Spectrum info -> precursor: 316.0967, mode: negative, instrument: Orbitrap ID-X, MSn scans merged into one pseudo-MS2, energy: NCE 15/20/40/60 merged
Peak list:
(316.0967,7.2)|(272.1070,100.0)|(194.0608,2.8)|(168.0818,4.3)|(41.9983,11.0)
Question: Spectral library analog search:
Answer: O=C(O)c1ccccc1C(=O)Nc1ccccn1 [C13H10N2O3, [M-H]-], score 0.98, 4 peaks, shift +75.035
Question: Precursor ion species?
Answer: [M-H]-
Question: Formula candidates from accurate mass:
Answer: C15H16ClN5O (-1.1 ppm), C8H15F4N7S (-1.9 ppm), C18H17F2NS (-3.2 ppm), C20H15NO3 (-3.8 ppm); 28 CHNOPSFCl formulas within 5 ppm
Question: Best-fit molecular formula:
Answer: C20H15NO3
Question: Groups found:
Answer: carboxylic acid, amide, benzene ring
Question: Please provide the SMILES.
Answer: C(=O)(Nc1ccc(-c2ccccc2)cc1)c1ccccc1C(=O)O
Question: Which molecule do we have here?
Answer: Kartogenin
